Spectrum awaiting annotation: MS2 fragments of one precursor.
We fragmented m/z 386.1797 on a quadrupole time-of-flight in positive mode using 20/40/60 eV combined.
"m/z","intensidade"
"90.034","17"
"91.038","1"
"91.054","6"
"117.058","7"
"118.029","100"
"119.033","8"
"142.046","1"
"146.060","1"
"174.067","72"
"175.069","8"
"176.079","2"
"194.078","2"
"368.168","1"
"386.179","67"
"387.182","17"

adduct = [M+H]+
formula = C20H21F2N5O
smiles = CCn1nnc2cc(C(=O)NCC3CCN(c4ccc(F)c(F)c4)C3)ccc21
name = N-{[1-(3,4-difluorophenyl)pyrrolidin-3-yl]methyl}-1-ethyl-1H-1,2,3-benzotriazole-5-carboxamide
